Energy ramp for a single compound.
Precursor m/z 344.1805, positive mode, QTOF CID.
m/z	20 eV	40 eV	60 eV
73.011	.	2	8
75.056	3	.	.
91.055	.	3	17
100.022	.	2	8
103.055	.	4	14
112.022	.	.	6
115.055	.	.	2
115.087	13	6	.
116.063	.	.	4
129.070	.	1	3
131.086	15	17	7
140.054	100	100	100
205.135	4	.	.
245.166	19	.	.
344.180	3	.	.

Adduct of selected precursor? [M+H]+
What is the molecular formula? C19H25N3OS
Give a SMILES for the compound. Cc1csc(C(C)(C)NCC(=O)NC2(c3ccccc3)CCC2)n1
